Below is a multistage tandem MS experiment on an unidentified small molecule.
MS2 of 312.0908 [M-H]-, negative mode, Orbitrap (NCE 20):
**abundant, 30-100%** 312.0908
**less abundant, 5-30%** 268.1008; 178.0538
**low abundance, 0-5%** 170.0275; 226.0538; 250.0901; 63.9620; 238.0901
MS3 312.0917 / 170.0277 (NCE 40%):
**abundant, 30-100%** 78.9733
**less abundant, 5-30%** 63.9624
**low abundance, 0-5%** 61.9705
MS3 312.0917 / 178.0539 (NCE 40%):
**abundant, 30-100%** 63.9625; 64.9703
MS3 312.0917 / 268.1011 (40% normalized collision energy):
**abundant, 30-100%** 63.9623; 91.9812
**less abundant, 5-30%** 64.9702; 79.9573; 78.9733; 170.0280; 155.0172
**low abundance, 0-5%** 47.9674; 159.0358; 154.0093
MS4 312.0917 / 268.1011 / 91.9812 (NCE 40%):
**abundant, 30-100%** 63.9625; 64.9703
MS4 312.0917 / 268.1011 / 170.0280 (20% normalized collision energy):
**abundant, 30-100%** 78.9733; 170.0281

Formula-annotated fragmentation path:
C14H18NO5S-, minus C7H10O3 gives C7H8NO2S-
C14H18NO5S-, minus C8H6O2 gives C6H12NO3S-
C14H18NO5S-, minus CO2 gives C13H18NO3S-, minus C12H16O gives CH2NO2S-
C14H18NO5S-, minus CO2 gives C13H18NO3S-, minus C6H10O gives C7H8NO2S-
Which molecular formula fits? C14H19NO5S
Assigned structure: O=C(O)c1ccc(CS(=O)(=O)NCCC2CCCO2)cc1
